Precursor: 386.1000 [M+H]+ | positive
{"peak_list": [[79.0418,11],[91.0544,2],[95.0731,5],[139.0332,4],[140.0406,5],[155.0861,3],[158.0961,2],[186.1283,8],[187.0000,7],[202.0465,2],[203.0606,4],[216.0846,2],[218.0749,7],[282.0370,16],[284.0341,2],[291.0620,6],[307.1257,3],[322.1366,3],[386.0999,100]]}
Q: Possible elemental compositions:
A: C19H19N3O2S2 (+2.2 ppm), C16H15N7O3S (-7.8 ppm), C8H23Cl2FN7O3P (-8.8 ppm); 149 CHNOPSFCl formulas within 10 ppm
Q: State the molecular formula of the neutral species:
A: C19H19N3O2S2
Q: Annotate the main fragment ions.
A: 291.0620 C14H15N2OS2+; 187.0000 C6H7N2OS2+; 140.0406 C6H8N2S+; 139.0332 C6H7N2S+; 79.0418 C5H5N+
Q: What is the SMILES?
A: CN(c1nc2c(s1)CC(c1ccccc1)CC2)S(=O)(=O)c1cccnc1
Q: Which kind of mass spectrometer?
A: Bruker timsTOF Pro 2
Q: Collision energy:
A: 20/40/60 eV combined
Q: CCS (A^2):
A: 201.4
